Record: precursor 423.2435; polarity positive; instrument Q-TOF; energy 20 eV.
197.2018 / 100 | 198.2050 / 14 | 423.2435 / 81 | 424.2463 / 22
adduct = [M+H]+
candidate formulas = C21H34N4O3S (+2.5 ppm), C20H36ClF5O (-3.0 ppm), C13H33F3N8O2S (-8.8 ppm); 74 CHNOPSFCl formulas within 10 ppm
formula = C21H34N4O3S
precursor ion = C21H35N4O3S+
fragments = 197.2018 C12H25N2+
smiles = c1(S(N)(=O)=O)cccc(C(C)NC(=O)N2CCCN(CC3CCCCC3)CC2)c1
